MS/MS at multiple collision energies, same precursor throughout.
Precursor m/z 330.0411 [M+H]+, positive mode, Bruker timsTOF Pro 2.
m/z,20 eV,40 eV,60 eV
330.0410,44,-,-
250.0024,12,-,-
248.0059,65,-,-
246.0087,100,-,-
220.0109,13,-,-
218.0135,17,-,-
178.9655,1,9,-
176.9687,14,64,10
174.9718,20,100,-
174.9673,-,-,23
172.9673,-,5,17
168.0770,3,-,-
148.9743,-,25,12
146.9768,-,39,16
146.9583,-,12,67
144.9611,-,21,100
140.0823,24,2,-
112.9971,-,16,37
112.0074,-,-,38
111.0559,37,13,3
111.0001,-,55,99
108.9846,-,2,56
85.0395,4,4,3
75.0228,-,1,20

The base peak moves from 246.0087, C10H10Cl2NO2+, at the lowest energy to 144.9611, C6H3Cl2+, at the highest.
{"formula": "C13H13Cl2N3O3", "name": "2-(2,5-dichlorophenoxy)-N-[1-(3-methyl-1,2,4-oxadiazol-5-yl)ethyl]acetamide", "smiles": "Cc1noc(C(C)NC(=O)COc2cc(Cl)ccc2Cl)n1"}
